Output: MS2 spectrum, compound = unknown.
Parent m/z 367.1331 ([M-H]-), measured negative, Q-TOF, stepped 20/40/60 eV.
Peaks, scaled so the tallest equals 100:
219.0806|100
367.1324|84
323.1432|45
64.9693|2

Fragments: 323.1432 C16H23N2O3S-; 219.0806 C8H15N2O3S-
Neutral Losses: CO2 (carbon dioxide) to 323.1432
Formula: C17H24N2O5S
Rdbe: 7
Groups: carboxylic acid, tertiary amine, sulfonamide, benzene ring, piperidine, morpholine
Smiles: Cc1cc(S(=O)(=O)N2CCC3OCCN(C)C3C2)cc(C(=O)O)c1C
Name: 2,3-dimethyl-5-({4-methyl-octahydro-2H-pyrido[4,3-b][1,4]oxazin-6-yl}sulfonyl)benzoic acid
